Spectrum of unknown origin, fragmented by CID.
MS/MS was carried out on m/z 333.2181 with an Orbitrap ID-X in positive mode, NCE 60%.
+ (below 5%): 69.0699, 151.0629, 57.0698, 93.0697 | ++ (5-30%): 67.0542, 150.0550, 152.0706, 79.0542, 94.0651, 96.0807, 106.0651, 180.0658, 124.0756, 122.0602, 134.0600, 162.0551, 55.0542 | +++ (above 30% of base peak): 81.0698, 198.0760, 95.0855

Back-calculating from [M+H]+, 333.2181 - 1.0073 yields a neutral mass of 332.2108 Da.
Searched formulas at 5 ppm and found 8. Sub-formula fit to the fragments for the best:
C12H28N8OS +0.4 ppm, 70%
C19H28N2O3 +2.5 ppm, 83%
C17H30F2N2S +3.2 ppm, 66%
C17H25FN6 -5.0 ppm, 64%
Best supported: C19H28N2O3, mass error +2.5 ppm, RDBE 7.
Formulas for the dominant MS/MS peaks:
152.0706 C8H10NO2+, loss of C11H19NO
150.0550 C8H8NO2+, loss of C11H21NO
95.0855 C7H11+, loss of C12H18N2O3
81.0698 C6H9+, loss of C13H20N2O3
67.0542 C5H7+, loss of C14H22N2O3
Cleavage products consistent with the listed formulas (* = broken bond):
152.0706 *c1coc(C2CCOCC2)n1
150.0550 *c1coc(C2CCOCC2)n1
81.0698 *C1CCCCC1*
Correct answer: C12CCCCC1CC(NC(=O)c1coc(C3CCOCC3)n1)CC2 with formula C19H28N2O3
